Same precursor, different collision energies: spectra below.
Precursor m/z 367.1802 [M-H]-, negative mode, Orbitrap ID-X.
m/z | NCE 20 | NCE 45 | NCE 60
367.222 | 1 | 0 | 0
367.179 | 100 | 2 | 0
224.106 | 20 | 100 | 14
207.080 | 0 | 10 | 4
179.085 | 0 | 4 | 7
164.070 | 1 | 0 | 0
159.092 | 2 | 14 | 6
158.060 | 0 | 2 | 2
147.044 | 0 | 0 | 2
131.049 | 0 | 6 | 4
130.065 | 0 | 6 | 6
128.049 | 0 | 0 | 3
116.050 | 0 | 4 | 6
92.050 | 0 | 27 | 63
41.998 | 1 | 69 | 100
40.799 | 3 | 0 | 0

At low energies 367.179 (C25H23N2O-) dominates the spectrum; 41.998 (CNO-) does so at high energies.
Question: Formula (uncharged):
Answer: C25H24N2O
Question: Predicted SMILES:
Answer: c1ccccc1C(CC(=O)NCCc1c[nH]c2ccccc12)c1ccccc1
